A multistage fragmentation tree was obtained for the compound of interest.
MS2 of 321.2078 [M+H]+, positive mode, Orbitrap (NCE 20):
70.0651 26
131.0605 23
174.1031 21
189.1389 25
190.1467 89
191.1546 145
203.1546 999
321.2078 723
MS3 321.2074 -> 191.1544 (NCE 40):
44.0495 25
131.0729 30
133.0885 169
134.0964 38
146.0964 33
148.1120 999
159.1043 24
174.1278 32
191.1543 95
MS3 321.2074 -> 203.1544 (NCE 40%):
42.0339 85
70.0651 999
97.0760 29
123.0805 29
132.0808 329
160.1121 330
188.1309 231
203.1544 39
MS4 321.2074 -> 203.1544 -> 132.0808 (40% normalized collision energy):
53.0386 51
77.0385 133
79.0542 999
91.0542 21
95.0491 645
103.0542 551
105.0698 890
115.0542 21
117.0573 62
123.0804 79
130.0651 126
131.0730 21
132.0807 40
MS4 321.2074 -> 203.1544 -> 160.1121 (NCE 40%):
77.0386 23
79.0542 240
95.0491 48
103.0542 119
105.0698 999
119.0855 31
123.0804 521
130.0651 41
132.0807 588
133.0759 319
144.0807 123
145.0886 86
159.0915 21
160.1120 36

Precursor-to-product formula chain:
C20H25N4+ -(C8H6N2)-> C12H19N2+
C20H25N4+ -(C7H6N2)-> C13H19N2+ -(C4H9N)-> C9H10N+
C20H25N4+ -(C7H6N2)-> C13H19N2+ -(C2H5N)-> C11H14N+
Formula: C20H24N4
Smiles: c1(C)ccc(N2CCN(Cc3nc4ccccc4[nH]3)CC2)cc1C
